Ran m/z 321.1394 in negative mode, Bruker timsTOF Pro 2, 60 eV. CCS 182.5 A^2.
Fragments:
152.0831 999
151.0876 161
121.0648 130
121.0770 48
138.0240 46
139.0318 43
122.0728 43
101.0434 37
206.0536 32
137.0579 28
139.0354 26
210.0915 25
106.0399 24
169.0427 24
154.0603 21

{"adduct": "[M-H]-", "precursor_ion": "C15H21N4O2S-", "formula": "C15H22N4O2S", "groups": "alcohol, methoxy, thiazole, pyrimidine", "smiles": "COCc1nc(C)cc(NC(CO)c2csc(C(C)C)n2)n1", "name": "2-{[2-(methoxymethyl)-6-methylpyrimidin-4-yl]amino}-2-[2-(propan-2-yl)-1,3-thiazol-4-yl]ethan-1-ol"}
